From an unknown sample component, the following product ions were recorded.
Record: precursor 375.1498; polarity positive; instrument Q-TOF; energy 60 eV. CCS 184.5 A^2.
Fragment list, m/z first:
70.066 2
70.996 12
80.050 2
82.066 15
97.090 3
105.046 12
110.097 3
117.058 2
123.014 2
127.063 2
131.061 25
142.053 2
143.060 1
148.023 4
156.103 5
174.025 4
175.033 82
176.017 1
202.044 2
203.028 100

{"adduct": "[M+H]+", "neutral_mass": "374.1413", "precursor_ion": "C18H23N4O3S+", "fragments": "203.028 C10H7N2OS+, 175.033 C9H7N2S+, 174.025 C9H6N2S+, 156.103 C8H14NO2+, 105.046 C6H5N2+, 82.066 C5H8N+", "formula": "C18H22N4O3S", "rdbe": "10", "groups": "carboxylic acid; amide; tertiary amine; pyridine; thiazole", "smiles": "CCN(CC(=O)O)C1CC(NC(=O)Cc2csc(-c3cccnc3)n2)C1"}
